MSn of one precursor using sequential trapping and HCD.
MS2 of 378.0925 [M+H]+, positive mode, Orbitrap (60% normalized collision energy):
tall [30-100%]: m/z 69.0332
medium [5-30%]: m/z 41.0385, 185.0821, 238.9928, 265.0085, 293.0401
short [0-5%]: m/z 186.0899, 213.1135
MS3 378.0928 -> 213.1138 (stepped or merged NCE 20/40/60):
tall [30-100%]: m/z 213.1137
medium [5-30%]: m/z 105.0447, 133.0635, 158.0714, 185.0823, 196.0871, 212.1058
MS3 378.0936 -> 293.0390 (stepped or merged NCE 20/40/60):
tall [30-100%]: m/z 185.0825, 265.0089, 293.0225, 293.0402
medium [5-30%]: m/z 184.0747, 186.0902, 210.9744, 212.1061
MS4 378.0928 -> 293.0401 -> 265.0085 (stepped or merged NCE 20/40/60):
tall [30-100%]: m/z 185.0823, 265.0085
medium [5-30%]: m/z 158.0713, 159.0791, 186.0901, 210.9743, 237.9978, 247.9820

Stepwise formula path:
C16H21BrN5O+ -(C4H8BrNO)-> C12H13N4+
C16H21BrN5O+ -(C4H7NO)-> C12H14BrN4+ -(C2H4)-> C10H10BrN4+
Question: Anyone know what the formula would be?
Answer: C16H20BrN5O
Question: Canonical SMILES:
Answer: NC1CCCN(c2c(Br)cnc3[nH]cc(NC(=O)C4CC4)c23)C1
